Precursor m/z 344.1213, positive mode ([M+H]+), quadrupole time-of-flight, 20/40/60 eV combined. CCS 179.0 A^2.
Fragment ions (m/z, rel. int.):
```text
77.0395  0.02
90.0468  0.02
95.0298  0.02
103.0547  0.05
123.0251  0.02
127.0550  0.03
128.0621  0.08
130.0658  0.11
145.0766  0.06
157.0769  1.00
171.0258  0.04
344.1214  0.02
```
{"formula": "C18H15F2N3O2", "smiles": "O=C(NCc1ccc(-n2cccn2)cc1)c1ccccc1OC(F)F", "name": "2-(difluoromethoxy)-N-{[4-(1H-pyrazol-1-yl)phenyl]methyl}benzamide"}
